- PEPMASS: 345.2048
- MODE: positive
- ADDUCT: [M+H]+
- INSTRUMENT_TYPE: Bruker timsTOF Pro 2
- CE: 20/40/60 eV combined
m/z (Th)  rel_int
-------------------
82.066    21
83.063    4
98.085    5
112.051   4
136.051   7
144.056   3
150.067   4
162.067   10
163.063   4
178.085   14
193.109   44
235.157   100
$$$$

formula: C17H24N6O2
rdbe: 9
groups: tertiary amine, piperazine
smiles: CC(C)Oc1nccnc1N1CCN(C)C(c2nc(C3CC3)no2)C1
